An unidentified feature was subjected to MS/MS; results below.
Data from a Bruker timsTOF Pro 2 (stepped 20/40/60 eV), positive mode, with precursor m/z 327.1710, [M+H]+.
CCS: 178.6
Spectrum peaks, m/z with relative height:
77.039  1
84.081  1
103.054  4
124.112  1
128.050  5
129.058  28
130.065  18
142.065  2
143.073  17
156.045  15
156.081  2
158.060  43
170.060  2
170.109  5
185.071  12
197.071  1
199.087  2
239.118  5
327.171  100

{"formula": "C19H22N2O3", "smiles": "CC(C)(C(=O)O)C1CCCN(C(=O)c2cccc3cnccc23)C1"}
